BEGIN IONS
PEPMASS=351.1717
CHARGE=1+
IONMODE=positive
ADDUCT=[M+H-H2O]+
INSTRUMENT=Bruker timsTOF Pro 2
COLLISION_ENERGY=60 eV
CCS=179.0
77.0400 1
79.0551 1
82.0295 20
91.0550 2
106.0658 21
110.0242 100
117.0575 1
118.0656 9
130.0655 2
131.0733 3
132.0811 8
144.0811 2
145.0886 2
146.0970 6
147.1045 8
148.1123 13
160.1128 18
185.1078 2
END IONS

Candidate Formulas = C19H29O5P (-0.7 ppm), C21H24N2O4 (+3.8 ppm), C13H26ClF5N4 (-4.4 ppm), C21H25ClN4 (-4.9 ppm), C16H33O5PS (-9.9 ppm); 69 CHNOPSFCl formulas within 10 ppm
Formula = C21H24N2O4
Smiles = C(=O)(c1ccc(N2CCOCC2)cc1)N1CCOC(c2cccc(O)c2)C1
Name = 3-{4-[4-(morpholin-4-yl)benzoyl]morpholin-2-yl}phenol
